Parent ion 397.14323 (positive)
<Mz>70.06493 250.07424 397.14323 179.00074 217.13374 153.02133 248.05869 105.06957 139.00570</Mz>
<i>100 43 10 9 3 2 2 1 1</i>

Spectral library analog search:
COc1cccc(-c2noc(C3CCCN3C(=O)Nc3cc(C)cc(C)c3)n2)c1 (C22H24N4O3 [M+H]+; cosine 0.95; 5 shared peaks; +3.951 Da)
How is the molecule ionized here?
[M+H]+
What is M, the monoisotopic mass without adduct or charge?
396.1353
Q: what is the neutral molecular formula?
C21H21ClN4O2
What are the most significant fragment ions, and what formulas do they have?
250.07424 C12H13ClN3O+; 179.00074 C8H4ClN2O+; 70.06493 C4H8N+
Suggested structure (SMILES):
c1(C2CCCN2C(=O)NCCc2ccccc2)nc(-c2cccc(Cl)c2)no1
What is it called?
2-[3-(3-chlorophenyl)-1,2,4-oxadiazol-5-yl]-N-(2-phenylethyl)pyrrolidine-1-carboxamide
Instrument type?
Orbitrap ID-X, MSn scans merged into one pseudo-MS2
Energy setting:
stepped or merged NCE 15/20/40/60
